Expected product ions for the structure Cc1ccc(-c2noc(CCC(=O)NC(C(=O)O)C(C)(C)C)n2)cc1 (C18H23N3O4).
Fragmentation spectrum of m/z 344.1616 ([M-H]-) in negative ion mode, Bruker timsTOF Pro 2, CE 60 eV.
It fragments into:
70.0290|3 = C3H4NO-; 95.0250|6 = C4H3N2O-; 98.0260|16 = C4H4NO2-; 130.0879|100 = C6H12NO2-; 172.0625|5; 185.0705|7 = C11H9N2O-
